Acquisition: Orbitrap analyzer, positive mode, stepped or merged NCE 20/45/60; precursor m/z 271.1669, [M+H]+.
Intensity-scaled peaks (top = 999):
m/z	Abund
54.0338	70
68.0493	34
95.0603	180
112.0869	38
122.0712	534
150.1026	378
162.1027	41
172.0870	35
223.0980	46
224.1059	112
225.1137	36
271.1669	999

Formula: C14H18N6
Smiles: Cn1nc(N)c2c1CN(c1ncnc3c1CCCC3)C2
